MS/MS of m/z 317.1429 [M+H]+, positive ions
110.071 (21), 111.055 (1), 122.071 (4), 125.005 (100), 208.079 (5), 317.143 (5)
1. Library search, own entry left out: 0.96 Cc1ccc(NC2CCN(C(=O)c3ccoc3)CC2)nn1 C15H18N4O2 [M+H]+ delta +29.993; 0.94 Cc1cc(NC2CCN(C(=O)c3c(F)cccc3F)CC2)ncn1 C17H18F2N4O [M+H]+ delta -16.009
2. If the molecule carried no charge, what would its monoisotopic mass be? 316.1358
3. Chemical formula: C16H20N4OS
4. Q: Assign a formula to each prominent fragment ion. 208.079 C11H14NOS+; 125.005 C6H5OS+; 110.071 C5H8N3+
5. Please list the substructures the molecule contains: amide; piperidine; thiophene; pyrimidine
6. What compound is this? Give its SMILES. Cc1csc(C(=O)N2CCC(Nc3cc(C)ncn3)CC2)c1
7. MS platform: Orbitrap ID-X
8. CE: NCE 45%
